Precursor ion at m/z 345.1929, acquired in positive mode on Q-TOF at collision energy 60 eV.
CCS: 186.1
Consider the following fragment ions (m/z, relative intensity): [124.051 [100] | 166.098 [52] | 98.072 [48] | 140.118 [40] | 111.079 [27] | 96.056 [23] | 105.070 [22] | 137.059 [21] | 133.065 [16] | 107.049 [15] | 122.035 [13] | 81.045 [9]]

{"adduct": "[M+H]+", "formula": "C18H24N4O3", "fragments": "166.098 C8H12N3O+, 140.118 C7H14N3+, 133.065 C9H9O+, 124.051 C5H6N3O+, 107.049 C7H7O+, 105.070 C8H9+, 98.072 C4H8N3+, 96.056 C4H6N3+", "rdbe": "9", "smiles": "c1(NC(=O)NC2c3ccccc3OCC2CO)cc(CCC)nn1C", "name": "rac-1-[(3R,4R)-3-(hydroxymethyl)-3,4-dihydro-2H-1-benzopyran-4-yl]-3-(1-methyl-3-propyl-1H-pyrazol-5-yl)urea"}
